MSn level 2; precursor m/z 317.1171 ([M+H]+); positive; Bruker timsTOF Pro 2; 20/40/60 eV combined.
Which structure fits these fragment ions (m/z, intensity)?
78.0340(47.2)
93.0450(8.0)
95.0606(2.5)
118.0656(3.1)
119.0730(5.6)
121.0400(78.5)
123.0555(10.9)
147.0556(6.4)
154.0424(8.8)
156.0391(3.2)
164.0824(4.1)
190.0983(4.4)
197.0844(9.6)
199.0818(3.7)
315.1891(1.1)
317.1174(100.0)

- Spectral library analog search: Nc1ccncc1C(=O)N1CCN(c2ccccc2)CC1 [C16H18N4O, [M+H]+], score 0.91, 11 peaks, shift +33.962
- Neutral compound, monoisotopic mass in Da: 316.1091
- Proposed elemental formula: C16H17ClN4O
- Which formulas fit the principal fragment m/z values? 123.0555 C6H7N2O+, 121.0400 C6H5N2O+, 78.0340 C5H4N+
- Equivalents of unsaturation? 10
- Suggested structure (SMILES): Nc1ccncc1C(=O)N1CCN(c2cccc(Cl)c2)CC1
